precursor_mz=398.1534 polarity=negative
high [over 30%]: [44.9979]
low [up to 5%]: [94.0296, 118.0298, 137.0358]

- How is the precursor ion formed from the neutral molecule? [M+HCOO]-
- Candidate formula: C17H21F2N3O3
- List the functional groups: amide; pyridine; piperidine
- Proposed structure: O=C(NC1CC1)C1CCCN(C(=O)c2cccc(OCC(F)F)n2)C1
- Instrument: Orbitrap ID-X
- CE: NCE 60
